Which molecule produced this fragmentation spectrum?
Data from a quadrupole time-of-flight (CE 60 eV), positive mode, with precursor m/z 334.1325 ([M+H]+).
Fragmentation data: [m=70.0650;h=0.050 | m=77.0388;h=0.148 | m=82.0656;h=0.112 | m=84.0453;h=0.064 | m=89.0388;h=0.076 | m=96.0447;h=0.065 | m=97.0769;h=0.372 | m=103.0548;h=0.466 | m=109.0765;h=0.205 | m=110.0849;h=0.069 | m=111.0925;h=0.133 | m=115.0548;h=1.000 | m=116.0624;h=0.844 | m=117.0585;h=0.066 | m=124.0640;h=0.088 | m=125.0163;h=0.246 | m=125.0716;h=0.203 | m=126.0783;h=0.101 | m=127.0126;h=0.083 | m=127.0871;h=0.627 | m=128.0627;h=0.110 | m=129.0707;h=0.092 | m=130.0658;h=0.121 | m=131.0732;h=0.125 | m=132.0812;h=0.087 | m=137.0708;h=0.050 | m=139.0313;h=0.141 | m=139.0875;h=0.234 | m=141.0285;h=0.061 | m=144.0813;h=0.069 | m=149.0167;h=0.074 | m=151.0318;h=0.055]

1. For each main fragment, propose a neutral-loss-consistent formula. 127.0871 C6H11N2O+; 116.0624 C9H8+; 115.0548 C9H7+; 103.0548 C8H7+; 97.0769 C5H9N2+
2. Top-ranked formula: C17H20ClN3O2
3. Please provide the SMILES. Cc1nn(C)c(C)c1OCC(=O)NC1CC1c1cccc(Cl)c1
4. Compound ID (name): N-[2-(3-chlorophenyl)cyclopropyl]-2-[(1,3,5-trimethyl-1H-pyrazol-4-yl)oxy]acetamide
